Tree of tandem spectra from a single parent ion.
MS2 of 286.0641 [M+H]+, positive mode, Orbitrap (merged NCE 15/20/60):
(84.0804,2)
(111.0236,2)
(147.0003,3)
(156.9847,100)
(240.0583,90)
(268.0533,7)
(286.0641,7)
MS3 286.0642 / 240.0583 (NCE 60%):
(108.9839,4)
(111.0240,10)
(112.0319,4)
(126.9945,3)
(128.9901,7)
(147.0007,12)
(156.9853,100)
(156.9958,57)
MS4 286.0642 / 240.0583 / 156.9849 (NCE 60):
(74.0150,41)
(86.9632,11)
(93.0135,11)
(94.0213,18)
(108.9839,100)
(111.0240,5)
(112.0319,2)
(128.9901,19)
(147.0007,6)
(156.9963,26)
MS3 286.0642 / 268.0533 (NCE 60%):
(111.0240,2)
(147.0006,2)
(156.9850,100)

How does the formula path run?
C13H14ClFNO3+, minus CH2O2 gives C12H12ClFNO+, minus C5H9N gives C7H3ClFO+
C13H14ClFNO3+, minus H2O gives C13H12ClFNO2+
1. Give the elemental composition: C13H13ClFNO3
2. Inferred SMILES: O=C(NC1(C(=O)O)CCCC1)c1cc(Cl)ccc1F
